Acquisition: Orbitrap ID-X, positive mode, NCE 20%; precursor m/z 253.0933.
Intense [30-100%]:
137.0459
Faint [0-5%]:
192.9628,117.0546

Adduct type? [M+H]+. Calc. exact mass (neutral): 252.0859. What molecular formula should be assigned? C10H12N4O4. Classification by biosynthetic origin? Carbohydrates > Nucleosides. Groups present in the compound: alcohol; imidazole; pyrimidine. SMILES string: O=c1nc[nH]c2c1ncn2C1CC(O)C(CO)O1. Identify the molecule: 2'-Deoxyinosine. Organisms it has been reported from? Homo sapiens.
